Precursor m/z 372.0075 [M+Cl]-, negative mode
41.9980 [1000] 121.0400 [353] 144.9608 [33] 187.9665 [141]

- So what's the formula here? C15H13Cl2N3O2
- Elemental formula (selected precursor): C15H13Cl3N3O2-
- Which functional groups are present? amide, benzene ring, pyridine, aryl chloride
- Which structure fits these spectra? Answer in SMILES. O=C(NCCNC(=O)c1ccc(Cl)c(Cl)c1)c1ccncc1
- Compound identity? N-{2-[(3,4-dichlorobenzoyl)amino]ethyl}isonicotinamide
- Instrument: Orbitrap ID-X
- CE: 60% (normalized)
